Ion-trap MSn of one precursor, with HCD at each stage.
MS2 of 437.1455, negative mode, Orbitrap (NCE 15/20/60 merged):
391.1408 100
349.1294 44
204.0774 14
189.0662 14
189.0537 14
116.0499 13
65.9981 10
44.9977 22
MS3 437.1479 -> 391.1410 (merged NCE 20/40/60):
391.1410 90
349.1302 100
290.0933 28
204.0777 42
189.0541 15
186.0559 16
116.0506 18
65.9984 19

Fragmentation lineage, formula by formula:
C22H21N4O6- -(CH2O2)-> C21H19N4O4-
Which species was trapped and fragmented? [M+HCOO]-. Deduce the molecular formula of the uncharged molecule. C21H20N4O4. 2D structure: COc1ccccc1NC(=O)Cc1noc(C2Cc3ccccc3N2C(C)=O)n1.
